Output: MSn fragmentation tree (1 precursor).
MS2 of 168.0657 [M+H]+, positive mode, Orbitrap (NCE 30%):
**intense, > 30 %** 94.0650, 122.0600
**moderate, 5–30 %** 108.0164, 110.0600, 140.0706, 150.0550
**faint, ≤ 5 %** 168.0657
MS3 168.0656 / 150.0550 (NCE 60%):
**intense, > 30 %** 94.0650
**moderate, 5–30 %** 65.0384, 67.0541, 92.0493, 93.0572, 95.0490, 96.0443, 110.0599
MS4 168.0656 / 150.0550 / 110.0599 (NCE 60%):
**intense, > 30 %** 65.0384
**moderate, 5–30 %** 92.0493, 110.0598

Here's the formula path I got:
C8H10NO3+, minus H2O gives C8H8NO2+, minus C2O gives C6H8NO+
formula	C8H9NO3
smiles	Cc1ccn(CC(=O)O)c(=O)c1
